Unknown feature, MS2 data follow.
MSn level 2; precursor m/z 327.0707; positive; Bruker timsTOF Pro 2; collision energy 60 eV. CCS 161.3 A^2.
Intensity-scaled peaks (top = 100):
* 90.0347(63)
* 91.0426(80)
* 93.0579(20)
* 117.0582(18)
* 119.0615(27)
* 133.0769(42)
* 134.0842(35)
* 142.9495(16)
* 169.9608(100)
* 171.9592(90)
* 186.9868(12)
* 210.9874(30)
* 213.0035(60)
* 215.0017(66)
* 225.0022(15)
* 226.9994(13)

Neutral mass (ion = [M+H]+): 327.0707 - 1.0073 = 326.0634 Da.
Elemental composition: C14H19BrN2O2, +1.3 ppm, RDBE 6.
Taking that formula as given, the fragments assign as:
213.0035 C8H10BrN2+, loss of C6H10O2
210.9874 C8H8BrN2+, loss of C6H12O2
169.9608 C6H5BrN+, loss of C8H15NO2
134.0842 C8H10N2+, loss of C6H10BrO2
133.0769 C8H9N2+, loss of C6H11BrO2
91.0426 C6H5N+, loss of C8H15BrNO2
90.0347 C6H4N+, loss of C8H16BrNO2
Proposed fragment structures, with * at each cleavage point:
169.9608 *c1ncc(Br)cc1C
91.0426 *c1cnc(*)c(C)c1
90.0347 *c1cnc(*)c(C)c1
Confirmed: Cc1cc(Br)cnc1N1CCOC(C2CCCO2)C1 (C14H19BrN2O2).
